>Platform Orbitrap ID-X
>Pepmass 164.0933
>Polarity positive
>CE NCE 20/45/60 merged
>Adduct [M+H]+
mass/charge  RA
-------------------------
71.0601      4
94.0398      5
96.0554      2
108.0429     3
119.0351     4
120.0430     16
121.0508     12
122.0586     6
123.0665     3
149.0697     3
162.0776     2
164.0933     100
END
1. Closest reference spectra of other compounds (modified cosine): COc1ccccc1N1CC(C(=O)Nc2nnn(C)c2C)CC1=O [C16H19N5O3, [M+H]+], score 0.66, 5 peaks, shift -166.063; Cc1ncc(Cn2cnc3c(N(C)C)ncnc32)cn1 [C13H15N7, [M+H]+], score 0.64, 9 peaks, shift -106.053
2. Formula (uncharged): C7H9N5
3. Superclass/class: Imidazopyrimidines / Purines and purine derivatives
4. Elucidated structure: CN(C)c1ncnc2nc[nH]c12
5. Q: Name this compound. 6-dimethylaminopurine
